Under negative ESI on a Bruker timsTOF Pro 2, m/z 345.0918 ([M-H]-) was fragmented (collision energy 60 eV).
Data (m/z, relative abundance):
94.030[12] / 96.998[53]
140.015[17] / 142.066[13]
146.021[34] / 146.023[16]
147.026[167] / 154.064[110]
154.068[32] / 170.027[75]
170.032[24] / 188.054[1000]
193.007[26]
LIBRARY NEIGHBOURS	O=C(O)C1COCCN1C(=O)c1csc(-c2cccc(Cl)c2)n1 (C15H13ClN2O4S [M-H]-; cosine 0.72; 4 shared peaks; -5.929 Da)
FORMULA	C17H18N2O4S
FRAGMENTS	188.054 C11H10NS-
GROUPS	carboxylic acid; amide; benzene ring; morpholine; thiazole
SMILES	c1(C(=O)N2CCOCC2C(=O)O)csc(CCc2ccccc2)n1
